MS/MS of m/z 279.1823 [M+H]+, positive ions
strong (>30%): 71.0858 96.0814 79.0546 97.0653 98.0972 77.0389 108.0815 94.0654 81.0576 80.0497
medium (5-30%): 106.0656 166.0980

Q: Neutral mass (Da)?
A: 278.1743
Q: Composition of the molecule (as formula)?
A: C14H22N4O2
Q: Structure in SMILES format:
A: C=CC1OCCC1NC(=O)c1cn(CCC(C)C)nn1
Q: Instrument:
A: Bruker timsTOF Pro 2
Q: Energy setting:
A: 40 eV
Q: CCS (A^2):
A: 170.9
